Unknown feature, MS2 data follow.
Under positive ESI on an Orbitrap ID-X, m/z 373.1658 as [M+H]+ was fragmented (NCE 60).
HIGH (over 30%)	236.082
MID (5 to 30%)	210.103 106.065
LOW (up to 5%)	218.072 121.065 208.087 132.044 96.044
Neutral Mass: 372.1586
Precursor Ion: C22H21N4O2+
Formula: C22H20N4O2
Rdbe: 15
Smiles: COc1ccc(CNC(=O)Nc2ccccc2-c2cn3ccccc3n2)cc1
